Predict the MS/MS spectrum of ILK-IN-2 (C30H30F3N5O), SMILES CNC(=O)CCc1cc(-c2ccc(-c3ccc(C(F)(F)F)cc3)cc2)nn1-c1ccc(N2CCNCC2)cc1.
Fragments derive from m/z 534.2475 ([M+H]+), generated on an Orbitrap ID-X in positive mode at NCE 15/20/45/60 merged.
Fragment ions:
HIGH at m/z 534.2472.
MID at m/z 56.0492, 185.0708, 213.1021, 214.0975, 247.0730, 257.1400, 503.2059.
